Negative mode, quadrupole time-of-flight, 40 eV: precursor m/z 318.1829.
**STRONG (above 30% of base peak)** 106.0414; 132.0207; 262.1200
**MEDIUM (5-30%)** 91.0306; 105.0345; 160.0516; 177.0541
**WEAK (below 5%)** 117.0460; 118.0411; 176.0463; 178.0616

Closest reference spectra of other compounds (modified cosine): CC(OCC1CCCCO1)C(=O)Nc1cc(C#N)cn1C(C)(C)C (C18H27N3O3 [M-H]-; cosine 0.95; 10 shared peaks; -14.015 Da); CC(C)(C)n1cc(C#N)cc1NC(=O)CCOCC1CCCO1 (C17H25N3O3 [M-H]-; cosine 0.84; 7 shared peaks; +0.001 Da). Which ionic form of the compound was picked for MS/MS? [M-H]-. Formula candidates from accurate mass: C17H25N3O3 (+1.8 ppm), C12H26ClN7O (+4.5 ppm), C15H22FN7 (-5.9 ppm), C12H23F2N7O (-9.5 ppm); 16 CHNOPSFCl formulas within 10 ppm. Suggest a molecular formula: C17H25N3O3. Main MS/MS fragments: 262.1200 C13H16N3O3-; 176.0463 C8H6N3O2-; 160.0516 C8H6N3O-; 132.0207 C6H2N3O-; 118.0411 C6H4N3-; 106.0414 C5H4N3-; 91.0306 C5H3N2-. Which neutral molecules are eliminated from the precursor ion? C4H8 (butene) to 262.1200. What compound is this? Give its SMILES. CC(OCC1CCCO1)C(=O)Nc1cc(C#N)cn1C(C)(C)C.
